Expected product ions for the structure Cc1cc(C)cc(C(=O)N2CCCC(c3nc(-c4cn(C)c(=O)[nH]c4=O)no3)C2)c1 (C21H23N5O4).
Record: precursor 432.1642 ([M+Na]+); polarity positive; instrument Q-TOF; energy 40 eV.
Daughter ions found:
105.068/2  133.066/67[C9H9O+]  189.039/28[C6H6N4NaO2+]  216.155/2  266.115/41  432.164/100[C21H23N5NaO4+]
Ion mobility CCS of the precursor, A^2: 204.5
